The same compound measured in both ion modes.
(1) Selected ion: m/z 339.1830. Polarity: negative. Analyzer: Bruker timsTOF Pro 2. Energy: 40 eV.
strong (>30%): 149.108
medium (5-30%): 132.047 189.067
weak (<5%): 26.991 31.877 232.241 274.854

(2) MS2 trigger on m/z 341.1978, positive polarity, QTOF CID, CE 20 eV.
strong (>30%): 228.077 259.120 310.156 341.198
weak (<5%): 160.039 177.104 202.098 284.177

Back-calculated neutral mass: 340.1903 from 339.1830 as [M-H]-, 340.1905 from 341.1978 as [M+H]+.
Formula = C19H24N4O2
Fragments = from the [M-H]- precursor, 189.067 C10H9N2O2-, 149.108 C9H13N2-, 132.047 C8H6NO-
Smiles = CNC(=O)c1cccc(NC(=O)c2cnn(C3CCCCC3)c2)c1C
Name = 1-cyclohexyl-N-[2-methyl-3-(methylcarbamoyl)phenyl]-1H-pyrazole-4-carboxamide
